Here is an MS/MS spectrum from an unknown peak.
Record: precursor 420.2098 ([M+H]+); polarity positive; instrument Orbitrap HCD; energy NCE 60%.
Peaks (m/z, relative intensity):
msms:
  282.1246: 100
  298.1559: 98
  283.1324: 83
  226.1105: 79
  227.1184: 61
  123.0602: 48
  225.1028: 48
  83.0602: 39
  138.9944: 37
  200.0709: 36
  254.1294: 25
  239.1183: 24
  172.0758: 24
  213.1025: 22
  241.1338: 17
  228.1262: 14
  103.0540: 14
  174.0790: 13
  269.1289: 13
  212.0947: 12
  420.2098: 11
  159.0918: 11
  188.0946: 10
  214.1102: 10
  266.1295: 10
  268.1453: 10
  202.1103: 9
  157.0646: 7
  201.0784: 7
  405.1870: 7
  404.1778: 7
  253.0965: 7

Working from [M+H]+: M = 420.2098 - 1.0073 = 419.2025 Da.
Mass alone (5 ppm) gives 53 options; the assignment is C25H26FN3O2, error +3.9 ppm, RDBE 14.
Diagnostic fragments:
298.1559 C17H20N3O2+, loss of C8H7F
283.1324 C16H17N3O2+, loss of C9H10F
282.1246 C16H16N3O2+, loss of C9H11F
239.1183 C15H15N2O+, loss of C10H12FNO
227.1184 C14H15N2O+, loss of C11H12FNO
226.1105 C14H14N2O+, loss of C11H13FNO
225.1028 C14H13N2O+, loss of C11H14FNO
123.0602 C8H8F+, loss of C17H19N3O2
83.0602 C4H7N2+, loss of C21H20FNO2
Substructure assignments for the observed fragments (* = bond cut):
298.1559 *N1CCCC(=Cc2ccc(-n3cnc(C)c3)c(OC)c2)C1=O
239.1183 *CCC(*)=Cc1ccc(-n2cnc(C)c2)c(OC)c1
227.1184 *CC(*)=Cc1ccc(-n2cnc(C)c2)c(OC)c1
226.1105 *CC(*)=Cc1ccc(-n2cnc(C)c2)c(OC)c1
The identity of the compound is O(C)c1cc(C=C2CCCN(C(C)c3ccc(F)cc3)C2=O)ccc1-n1cnc(C)c1, formula C25H26FN3O2.
